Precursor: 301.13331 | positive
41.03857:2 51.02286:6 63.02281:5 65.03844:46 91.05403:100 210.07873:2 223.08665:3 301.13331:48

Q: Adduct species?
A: [M+H]+
Q: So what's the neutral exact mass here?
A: 300.1263
Q: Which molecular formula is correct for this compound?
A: C20H16N2O
Q: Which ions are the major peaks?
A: 91.05403 C7H7+; 65.03844 C5H5+; 63.02281 C5H3+
Q: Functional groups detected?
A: phenol; benzene ring; imidazole
Q: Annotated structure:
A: Oc1ccc(-c2nc3ccccc3n2Cc2ccccc2)cc1
Q: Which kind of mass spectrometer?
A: Orbitrap ID-X, MSn scans merged into one pseudo-MS2
Q: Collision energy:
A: NCE 20/40/45/60 merged
